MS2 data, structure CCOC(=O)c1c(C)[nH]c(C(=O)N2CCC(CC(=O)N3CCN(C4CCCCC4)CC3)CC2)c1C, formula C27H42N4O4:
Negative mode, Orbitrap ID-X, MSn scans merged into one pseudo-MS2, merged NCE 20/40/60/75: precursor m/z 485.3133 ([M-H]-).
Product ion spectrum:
	[41.9984, 23]
	[94.0662, 31]
	[137.0721, 24]
	[163.0878, 18]
	[166.0874, 20]
	[235.1088, 100]
	[317.1500, 6]
	[485.3133, 7]
